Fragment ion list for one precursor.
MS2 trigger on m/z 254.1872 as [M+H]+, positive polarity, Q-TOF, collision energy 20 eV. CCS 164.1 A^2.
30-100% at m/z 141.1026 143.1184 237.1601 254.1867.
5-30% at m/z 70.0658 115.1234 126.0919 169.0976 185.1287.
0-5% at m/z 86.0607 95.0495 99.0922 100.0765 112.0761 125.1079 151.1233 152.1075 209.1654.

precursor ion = C13H24N3O2+
formula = C13H23N3O2
groups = amide; lactam; primary amine; piperazine
smiles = CN1CCN(C(=O)CC2(N)CCC2)C(C)(C)C1=O
name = 4-[2-(1-aminocyclobutyl)acetyl]-1,3,3-trimethylpiperazin-2-one
